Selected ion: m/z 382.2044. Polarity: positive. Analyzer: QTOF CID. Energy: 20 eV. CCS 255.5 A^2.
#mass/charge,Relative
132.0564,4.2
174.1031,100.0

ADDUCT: [M+H]+
NEUTRAL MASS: 381.1965
FORMULA: C21H24FN5O
SMILES: Cc1cc(F)ccc1C1C(=O)NCCN1Cc1cnc2c(cnn2C(C)C)c1
